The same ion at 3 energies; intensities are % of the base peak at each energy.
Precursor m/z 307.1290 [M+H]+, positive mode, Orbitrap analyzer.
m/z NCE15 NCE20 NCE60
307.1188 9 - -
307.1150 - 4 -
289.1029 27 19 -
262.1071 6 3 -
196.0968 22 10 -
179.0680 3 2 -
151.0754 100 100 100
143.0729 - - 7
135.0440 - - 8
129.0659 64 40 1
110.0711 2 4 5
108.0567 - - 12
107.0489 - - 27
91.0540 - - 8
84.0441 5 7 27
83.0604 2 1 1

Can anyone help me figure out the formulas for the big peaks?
196.0968 C10H14NO3+, 151.0754 C9H11O2+, 129.0659 C5H9N2O2+, 108.0567 C7H8O+, 107.0489 C7H7O+, 84.0441 C4H6NO+
Provide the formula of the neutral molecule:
C15H18N2O5
Candidate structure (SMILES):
C1(=O)CCC(NC(=O)Cc2ccc(OC)c(OC)c2)C(=O)N1
